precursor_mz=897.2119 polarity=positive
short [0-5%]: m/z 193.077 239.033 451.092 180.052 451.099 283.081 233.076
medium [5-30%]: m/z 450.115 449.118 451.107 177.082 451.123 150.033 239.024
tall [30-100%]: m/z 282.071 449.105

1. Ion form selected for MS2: [2M+H]+
2. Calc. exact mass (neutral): 448.1039
3. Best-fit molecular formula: C20H21FN4O3S2
4. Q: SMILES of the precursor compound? CSc1ccccc1NC(=O)CN(C)S(=O)(=O)c1cnn(-c2ccc(F)cc2)c1C
5. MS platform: Bruker timsTOF Pro 2
6. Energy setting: 40 eV
